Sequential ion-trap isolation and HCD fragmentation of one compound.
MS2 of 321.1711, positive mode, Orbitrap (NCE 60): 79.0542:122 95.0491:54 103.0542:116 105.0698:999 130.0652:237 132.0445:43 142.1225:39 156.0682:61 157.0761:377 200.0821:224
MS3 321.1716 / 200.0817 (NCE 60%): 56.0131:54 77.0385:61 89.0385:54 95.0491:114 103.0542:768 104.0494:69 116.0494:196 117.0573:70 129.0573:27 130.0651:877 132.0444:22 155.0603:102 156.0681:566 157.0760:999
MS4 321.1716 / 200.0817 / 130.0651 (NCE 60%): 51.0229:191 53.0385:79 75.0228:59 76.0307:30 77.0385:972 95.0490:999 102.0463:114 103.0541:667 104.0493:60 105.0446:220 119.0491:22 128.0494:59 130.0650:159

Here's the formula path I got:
C19H21N4O+, minus C8H11N gives C11H10N3O+, minus C2H2N2O gives C9H8N+
ADDUCT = [M+H]+
FORMULA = C19H20N4O
SMILES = CC(NC(=O)NCc1ccccc1-n1ccnc1)c1ccccc1
